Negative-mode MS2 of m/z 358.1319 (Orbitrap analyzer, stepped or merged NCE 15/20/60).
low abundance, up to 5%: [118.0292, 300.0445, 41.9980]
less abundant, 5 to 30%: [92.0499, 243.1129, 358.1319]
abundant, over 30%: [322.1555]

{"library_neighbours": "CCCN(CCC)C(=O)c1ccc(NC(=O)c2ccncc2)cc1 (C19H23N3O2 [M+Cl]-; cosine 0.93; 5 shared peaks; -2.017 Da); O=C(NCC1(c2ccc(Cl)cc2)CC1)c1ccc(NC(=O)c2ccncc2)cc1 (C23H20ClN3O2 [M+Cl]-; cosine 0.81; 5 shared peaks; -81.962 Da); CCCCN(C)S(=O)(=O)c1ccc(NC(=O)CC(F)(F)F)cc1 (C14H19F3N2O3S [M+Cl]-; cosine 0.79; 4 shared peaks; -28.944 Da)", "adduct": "[M+Cl]-", "neutral_mass": "323.1634", "formula": "C19H21N3O2", "precursor_ion": "C19H21ClN3O2-", "smiles": "O=C(Nc1cccc(C(=O)NC2CCCCC2)c1)c1cccnc1"}
